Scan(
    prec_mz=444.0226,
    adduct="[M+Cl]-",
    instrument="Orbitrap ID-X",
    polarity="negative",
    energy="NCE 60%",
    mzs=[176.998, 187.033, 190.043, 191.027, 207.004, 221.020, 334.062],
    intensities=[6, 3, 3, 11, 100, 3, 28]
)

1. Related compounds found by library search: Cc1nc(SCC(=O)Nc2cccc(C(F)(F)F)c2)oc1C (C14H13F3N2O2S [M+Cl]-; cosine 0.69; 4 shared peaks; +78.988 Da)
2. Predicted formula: C18H14F3N3OS2
3. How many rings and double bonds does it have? 12
4. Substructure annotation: amide; thioether; benzene ring; thiophene; pyrimidine; trifluoromethyl
5. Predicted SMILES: c1(C(F)(F)F)cccc(NC(=O)CSc2ncnc3sc4c(c23)CCC4)c1
